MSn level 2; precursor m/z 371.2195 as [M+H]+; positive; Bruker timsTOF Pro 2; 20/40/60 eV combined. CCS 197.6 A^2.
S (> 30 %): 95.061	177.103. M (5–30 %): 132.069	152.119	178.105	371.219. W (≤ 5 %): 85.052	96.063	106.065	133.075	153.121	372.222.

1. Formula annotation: C19H26N6O2
2. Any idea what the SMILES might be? C(=O)(NCc1ccc(N2CCOCC2)nc1)N(Cc1nccn1C)C1CC1
3. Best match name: 3-cyclopropyl-3-[(1-methyl-1H-imidazol-2-yl)methyl]-1-{[6-(morpholin-4-yl)pyridin-3-yl]methyl}urea
